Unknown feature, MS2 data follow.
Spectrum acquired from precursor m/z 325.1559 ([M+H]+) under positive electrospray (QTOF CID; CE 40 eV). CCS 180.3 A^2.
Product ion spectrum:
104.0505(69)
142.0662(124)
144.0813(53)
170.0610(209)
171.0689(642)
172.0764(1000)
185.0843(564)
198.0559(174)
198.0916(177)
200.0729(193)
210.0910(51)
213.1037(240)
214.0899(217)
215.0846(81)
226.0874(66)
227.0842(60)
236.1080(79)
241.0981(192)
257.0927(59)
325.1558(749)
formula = C19H20N2O3
smiles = O=C(c1ccnc(Oc2ccccc2)c1)N1CCOCC1C1CC1
